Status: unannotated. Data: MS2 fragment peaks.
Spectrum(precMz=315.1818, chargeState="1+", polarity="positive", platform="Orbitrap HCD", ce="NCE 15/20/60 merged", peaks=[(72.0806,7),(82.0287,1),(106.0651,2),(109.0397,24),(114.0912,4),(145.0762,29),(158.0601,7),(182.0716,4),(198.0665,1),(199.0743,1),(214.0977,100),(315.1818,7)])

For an [M+H]+ ion, the uncharged species has mass 315.1818 - 1.0073 = 314.1745 Da.
Tolerance 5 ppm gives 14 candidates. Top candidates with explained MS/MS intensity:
C9H24ClFN8O -0.1 ppm, 66%
C8H24FN8O2P +0.4 ppm, 84%
C17H22N4O2 +0.8 ppm, 100%
C17H22N4O2 (+0.8 ppm, RDBE 9) gives the best fit to the product ions.
Product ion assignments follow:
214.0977 C12H12N3O+, loss of C5H11NO
182.0716 C11H8N3+, loss of C6H15NO2
145.0762 C9H9N2+, loss of C8H14N2O2
109.0397 C5H5N2O+, loss of C12H18N2O
72.0806 C4H10N+, loss of C13H13N3O2
Each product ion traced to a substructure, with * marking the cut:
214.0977 *Cc1ccc(Nc2nccc(OC)n2)cc1
182.0716 *Cc1ccc(Nc2nccc(*)n2)cc1
109.0397 *c1nccc(OC)n1
72.0806 *CN(*)C(C)C
The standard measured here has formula C17H22N4O2 and structure COc1ccnc(Nc2ccc(CN(C(C)=O)C(C)C)cc2)n1.
